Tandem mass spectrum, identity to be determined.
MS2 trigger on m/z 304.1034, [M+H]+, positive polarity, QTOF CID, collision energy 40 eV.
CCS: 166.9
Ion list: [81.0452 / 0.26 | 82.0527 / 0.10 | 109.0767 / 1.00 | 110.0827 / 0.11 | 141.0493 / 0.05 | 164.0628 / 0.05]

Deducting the [M+H]+ adduct from the precursor gives 304.1034 - 1.0073 = 303.0961 Da.
formula_candidates=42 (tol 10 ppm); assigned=C14H14FN5S; error=+2.4 ppm; rdbe=10
Product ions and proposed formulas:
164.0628 C8H7FN3+, loss of C6H8N2S
141.0493 C6H9N2S+, loss of C8H6FN3
109.0767 C6H9N2+, loss of C8H6FN3S
82.0527 C4H6N2+, loss of C10H9FN3S
81.0452 C4H5N2+, loss of C10H10FN3S
The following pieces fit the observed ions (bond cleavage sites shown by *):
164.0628 *c1nnc(-c2ccccc2F)[nH]1
141.0493 *SCc1nccn1CC
109.0767 *Cc1nccn1CC
Solution: 3-{[(1-ethyl-1H-imidazol-2-yl)methyl]sulfanyl}-5-(2-fluorophenyl)-4H-1,2,4-triazole (C14H14FN5S), SMILES CCn1ccnc1CSc1nnc(-c2ccccc2F)[nH]1.
